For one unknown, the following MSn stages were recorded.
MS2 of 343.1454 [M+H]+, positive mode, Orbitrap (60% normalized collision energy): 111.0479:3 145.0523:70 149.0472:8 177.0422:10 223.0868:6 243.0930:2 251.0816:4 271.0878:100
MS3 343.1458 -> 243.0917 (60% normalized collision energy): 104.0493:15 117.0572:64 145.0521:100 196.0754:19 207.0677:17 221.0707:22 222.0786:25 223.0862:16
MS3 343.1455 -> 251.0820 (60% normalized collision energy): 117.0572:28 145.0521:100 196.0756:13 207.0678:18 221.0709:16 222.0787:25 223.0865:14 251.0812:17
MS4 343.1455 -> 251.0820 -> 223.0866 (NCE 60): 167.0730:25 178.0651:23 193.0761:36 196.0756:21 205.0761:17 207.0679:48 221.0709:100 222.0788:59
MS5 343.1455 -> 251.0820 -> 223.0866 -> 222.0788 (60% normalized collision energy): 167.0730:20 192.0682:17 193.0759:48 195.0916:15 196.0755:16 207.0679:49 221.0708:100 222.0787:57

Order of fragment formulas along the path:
C19H20FN2O3+ -(C4H9FO)-> C15H11N2O2+ -(CO)-> C14H11N2O+ -(H)-> C14H10N2O+
Formula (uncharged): C19H19FN2O3. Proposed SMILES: CC(C)(O)COc1ccc2c(Oc3ccc(N)cc3F)ccnc2c1.
